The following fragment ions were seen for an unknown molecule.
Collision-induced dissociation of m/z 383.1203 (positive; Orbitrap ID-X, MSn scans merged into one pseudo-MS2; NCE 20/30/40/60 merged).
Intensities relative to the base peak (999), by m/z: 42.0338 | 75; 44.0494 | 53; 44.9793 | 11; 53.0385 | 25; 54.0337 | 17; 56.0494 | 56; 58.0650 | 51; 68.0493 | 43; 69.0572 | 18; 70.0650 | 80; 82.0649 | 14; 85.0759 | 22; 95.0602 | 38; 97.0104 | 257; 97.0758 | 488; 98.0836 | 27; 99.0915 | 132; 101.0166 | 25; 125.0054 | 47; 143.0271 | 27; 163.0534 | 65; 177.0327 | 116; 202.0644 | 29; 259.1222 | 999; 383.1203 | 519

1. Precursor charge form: [M+H]+
2. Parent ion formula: C16H23N4O3S2+
3. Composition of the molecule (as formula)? C16H22N4O3S2
4. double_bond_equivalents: 8
5. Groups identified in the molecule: amide; sulfonamide; thiophene; imidazole
6. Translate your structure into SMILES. Cc1nc(S(=O)(=O)N2CCCN(C(=O)Cc3cccs3)CC2)cn1C
